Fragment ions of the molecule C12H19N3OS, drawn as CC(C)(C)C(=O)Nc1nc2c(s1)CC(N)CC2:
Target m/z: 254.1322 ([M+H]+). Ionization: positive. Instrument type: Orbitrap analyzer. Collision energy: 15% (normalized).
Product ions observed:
57.0699 3
153.0481 4
237.1056 30
254.1321 100
